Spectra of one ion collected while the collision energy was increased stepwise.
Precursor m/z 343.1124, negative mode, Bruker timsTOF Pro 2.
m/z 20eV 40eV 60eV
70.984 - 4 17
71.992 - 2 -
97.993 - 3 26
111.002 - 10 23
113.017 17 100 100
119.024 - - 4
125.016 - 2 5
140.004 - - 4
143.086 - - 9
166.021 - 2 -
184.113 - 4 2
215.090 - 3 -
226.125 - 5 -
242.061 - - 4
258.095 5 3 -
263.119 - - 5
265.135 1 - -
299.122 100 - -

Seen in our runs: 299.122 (C17H19N2OS-) tops the low-energy scan, 113.017 (C4H5N2S-) tops the high-energy scan.
ADDUCT: [M-H]-
FRAGMENTS: 299.122 C17H19N2OS-, 113.017 C4H5N2S-, 111.002 C4H3N2S-
FORMULA: C18H20N2O3S
SMILES: CC(C)c1ccc(C2CC2C(=O)NCc2nc(C(=O)O)cs2)cc1
NAME: 2-[({2-[4-(propan-2-yl)phenyl]cyclopropyl}formamido)methyl]-1,3-thiazole-4-carboxylic acid
